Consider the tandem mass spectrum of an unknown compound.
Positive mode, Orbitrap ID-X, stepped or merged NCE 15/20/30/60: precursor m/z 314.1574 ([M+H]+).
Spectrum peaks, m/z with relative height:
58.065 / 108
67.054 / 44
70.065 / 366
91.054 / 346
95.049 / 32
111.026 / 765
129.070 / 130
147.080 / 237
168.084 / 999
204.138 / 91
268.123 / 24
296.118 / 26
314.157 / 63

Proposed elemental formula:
C19H23NOS
Structure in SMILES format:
O=C(CCCc1ccccc1)N(CCc1cccs1)C1CC1
